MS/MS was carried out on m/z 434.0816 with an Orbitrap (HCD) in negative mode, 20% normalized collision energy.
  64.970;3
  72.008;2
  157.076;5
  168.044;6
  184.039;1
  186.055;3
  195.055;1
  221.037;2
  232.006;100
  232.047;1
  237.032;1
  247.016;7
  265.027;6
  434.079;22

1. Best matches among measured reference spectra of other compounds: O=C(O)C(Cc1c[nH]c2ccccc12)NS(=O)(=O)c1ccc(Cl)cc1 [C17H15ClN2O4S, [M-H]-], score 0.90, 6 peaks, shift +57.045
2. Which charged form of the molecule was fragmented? [M-H]-
3. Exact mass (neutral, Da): 435.0889
4. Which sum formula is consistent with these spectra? C22H17N3O5S
5. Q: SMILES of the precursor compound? O=C1Nc2ccc(S(=O)(=O)NC(Cc3c[nH]c4ccccc34)C(=O)O)c3cccc1c23
